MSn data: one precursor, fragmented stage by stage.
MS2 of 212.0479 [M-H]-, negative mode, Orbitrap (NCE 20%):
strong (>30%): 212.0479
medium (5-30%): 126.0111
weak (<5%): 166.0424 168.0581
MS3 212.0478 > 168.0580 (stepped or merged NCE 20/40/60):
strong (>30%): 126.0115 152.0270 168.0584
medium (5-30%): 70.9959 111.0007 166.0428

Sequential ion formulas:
C10H11ClNO2- -(CO2)-> C9H11ClN-
Which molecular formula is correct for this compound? C10H12ClNO2. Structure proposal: CC(C)(Nc1ccc(Cl)cc1)C(=O)O.
